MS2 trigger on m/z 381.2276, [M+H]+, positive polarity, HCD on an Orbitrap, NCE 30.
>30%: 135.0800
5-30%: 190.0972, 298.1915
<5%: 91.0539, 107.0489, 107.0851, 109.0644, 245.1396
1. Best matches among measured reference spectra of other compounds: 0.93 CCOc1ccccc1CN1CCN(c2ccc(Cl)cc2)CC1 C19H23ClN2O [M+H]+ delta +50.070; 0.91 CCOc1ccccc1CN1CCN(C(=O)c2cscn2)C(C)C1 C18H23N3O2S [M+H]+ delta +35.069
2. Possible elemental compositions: C17H28F4N4O (+1.0 ppm), C18H33FO7 (-1.9 ppm), C22H28N4O2 (-2.4 ppm), C15H33FN6S2 (+2.9 ppm), C15H28N10S (-4.2 ppm); 24 CHNOPSFCl formulas within 5 ppm
3. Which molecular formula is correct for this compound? C22H28N4O2
4. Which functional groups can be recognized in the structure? amide, secondary amine, benzene ring, pyridine, pyrrolidine
5. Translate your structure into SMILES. CCOc1ccccc1CNC1CCN(c2ccc(C(=O)NC3CC3)cn2)C1
6. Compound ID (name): N-CYCLOPROPYL-6-(3-{[(2-ETHOXYPHENYL)METHYL]AMINO}PYRROLIDIN-1-YL)PYRIDINE-3-CARBOXAMIDE
